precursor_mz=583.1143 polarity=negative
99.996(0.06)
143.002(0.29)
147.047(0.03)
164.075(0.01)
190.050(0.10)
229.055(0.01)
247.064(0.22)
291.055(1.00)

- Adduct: [2M-H]-
- So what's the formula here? C14H13ClN2O3
- Which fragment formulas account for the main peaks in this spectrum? 291.055 C14H12ClN2O3-, 247.064 C13H12ClN2O-, 143.002 C5H4ClN2O-
- Which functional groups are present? carboxylic acid, amide, benzene ring, aryl chloride
- Structure, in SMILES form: O=C(NC(Cc1ccccc1)C(=O)O)c1cc(Cl)c[nH]1
- Common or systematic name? (2R)-2-[(4-chloro-1H-pyrrol-2-yl)formamido]-3-phenylpropanoic acid
- MS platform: Bruker timsTOF Pro 2
- CE: stepped 20/40/60 eV
- CCS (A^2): 231.6
